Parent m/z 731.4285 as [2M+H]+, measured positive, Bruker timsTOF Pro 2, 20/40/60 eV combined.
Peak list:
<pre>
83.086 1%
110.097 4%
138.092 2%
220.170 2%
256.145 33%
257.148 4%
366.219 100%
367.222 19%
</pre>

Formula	C22H27N3O2
Precursor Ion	C44H55N6O4+
Smiles	O=C(CC1CCCC1)N1CC2CCCC2(c2nc(-c3ccccc3)no2)C1
Name	1-[(3aS,6aS)-3a-(3-phenyl-1,2,4-oxadiazol-5-yl)-octahydrocyclopenta[c]pyrrol-2-yl]-2-cyclopentylethan-1-one
